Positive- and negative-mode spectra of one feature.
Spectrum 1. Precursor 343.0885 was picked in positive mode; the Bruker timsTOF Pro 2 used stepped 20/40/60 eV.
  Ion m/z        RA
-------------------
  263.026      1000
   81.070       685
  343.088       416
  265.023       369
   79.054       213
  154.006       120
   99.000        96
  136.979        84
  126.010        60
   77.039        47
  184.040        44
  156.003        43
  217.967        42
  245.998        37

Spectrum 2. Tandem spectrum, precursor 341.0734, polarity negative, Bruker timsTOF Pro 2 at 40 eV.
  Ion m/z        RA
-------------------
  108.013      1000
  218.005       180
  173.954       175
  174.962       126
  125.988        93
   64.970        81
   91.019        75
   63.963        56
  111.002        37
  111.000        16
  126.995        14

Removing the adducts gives 342.0812 from 343.0885 as [M+H]+, 342.0807 from 341.0734 as [M-H]-.
Question: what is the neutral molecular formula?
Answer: C15H19ClN2O3S
Question: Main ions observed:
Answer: from the [M+H]+ precursor, 263.026 C9H12ClN2O3S+; 154.006 C7H5ClNO+; 136.979 C7H2ClO+; 81.070 C6H9+; 79.054 C6H7+
Question: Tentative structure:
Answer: CN(C)S(=O)(=O)c1cc(C(=O)NC2(C)CC=CC2)ccc1Cl
Question: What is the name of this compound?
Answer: 4-chloro-3-(dimethylsulfamoyl)-N-(1-methylcyclopent-3-en-1-yl)benzamide
